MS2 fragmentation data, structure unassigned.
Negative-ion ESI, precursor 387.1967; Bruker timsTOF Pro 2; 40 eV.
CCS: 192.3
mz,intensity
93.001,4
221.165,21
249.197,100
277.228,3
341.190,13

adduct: [M+HCOO]-
formula: C17H30N2O3S
name: N-(1-{bicyclo[2.2.1]heptan-2-yl}ethyl)-2-(2,2-dimethyl-1,1-dioxo-1lambda6-thiomorpholin-4-yl)acetamide
smiles: C1CS(=O)(=O)C(C)(C)CN1CC(=O)NC(C)C1CC2CCC1C2
